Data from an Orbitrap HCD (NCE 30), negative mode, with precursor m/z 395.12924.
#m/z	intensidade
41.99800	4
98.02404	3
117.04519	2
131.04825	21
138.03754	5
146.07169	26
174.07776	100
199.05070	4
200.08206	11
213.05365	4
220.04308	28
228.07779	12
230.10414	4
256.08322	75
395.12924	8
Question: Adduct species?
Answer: [M-H]-
Question: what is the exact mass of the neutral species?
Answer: 396.1368
Question: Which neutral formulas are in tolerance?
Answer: C18H22ClFN4O3 (+0.2 ppm), C19H20N6O2S (-0.8 ppm), C13H27F2O9P (+1.1 ppm), C17H26ClFO7 (+3.6 ppm), C19H17FN6O3 (+4.8 ppm); 79 CHNOPSFCl formulas within 5 ppm
Question: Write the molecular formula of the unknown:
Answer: C19H20N6O2S
Question: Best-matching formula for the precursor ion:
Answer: C19H19N6O2S-
Question: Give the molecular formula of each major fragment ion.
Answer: 256.08322 C12H10N5O2-; 230.10414 C11H12N5O-; 220.04308 C11H10NO2S-; 174.07776 C8H8N5-; 138.03754 C7H8NS-; 41.99800 CNO-
Question: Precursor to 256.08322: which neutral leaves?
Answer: C7H9NS
Question: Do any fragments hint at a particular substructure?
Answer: 41.99800 = cyanate
Question: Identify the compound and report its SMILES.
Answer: Cn1nnnc1-c1cccc(NC(=O)CCC(=O)N2CCc3sccc3C2)c1
